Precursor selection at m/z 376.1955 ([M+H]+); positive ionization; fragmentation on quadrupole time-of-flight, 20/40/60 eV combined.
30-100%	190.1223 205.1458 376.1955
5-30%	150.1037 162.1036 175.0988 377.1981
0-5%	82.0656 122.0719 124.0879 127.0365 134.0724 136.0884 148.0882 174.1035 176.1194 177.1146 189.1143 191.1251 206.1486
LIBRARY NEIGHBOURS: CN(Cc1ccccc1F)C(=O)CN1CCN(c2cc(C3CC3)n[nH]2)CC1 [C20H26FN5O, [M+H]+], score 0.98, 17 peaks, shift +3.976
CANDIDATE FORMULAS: C19H23F2N5O (+3.1 ppm), C20H32Cl2FN (-3.6 ppm), C14H29F3N3O3P (-4.4 ppm), C14H23F6N5 (+6.6 ppm); 56 CHNOPSFCl formulas within 10 ppm
FORMULA: C19H23F2N5O
GROUPS: amide; tertiary amine; benzene ring; piperazine; pyrazole; aryl fluoride
NAME: 2-[4-(3-cyclopropyl-1H-pyrazol-5-yl)piperazin-1-yl]-N-[(3,5-difluorophenyl)methyl]acetamide
SMILES: O=C(CN1CCN(c2cc(C3CC3)n[nH]2)CC1)NCc1cc(F)cc(F)c1
